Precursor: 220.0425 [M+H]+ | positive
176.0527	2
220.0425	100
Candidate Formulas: C11H9NO2S (-0.8 ppm), C9H3F2N5 (-2.0 ppm), C6H10ClN5S (+3.1 ppm), C8H7F2NO4 (+4.2 ppm); 6 CHNOPSFCl formulas within 5 ppm
Formula: C11H9NO2S
Groups: carboxylic acid, benzene ring, thiazole
Smiles: Cc1nc(-c2ccccc2)sc1C(=O)O
Instrument: Orbitrap ID-X
Collision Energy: NCE 20%
